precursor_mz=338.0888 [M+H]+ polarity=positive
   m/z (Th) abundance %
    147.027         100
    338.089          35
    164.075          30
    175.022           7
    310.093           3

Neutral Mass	337.0806
Formula	C16H19NO3S2
Precursor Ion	C16H20NO3S2+
Fragments	175.022 C10H7OS+, 164.075 C6H14NO2S+, 147.027 C9H7S+
Groups	amide, sulfone, benzene ring, thiophene
Smiles	CC1CCN(C(=O)Cc2csc3ccccc23)CCS1(=O)=O
Name	4-[2-(1-benzothiophen-3-yl)acetyl]-7-methyl-1lambda6,4-thiazepane-1,1-dione
Instrument	Bruker timsTOF Pro 2
Collision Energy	20 eV
Ccs	175.4
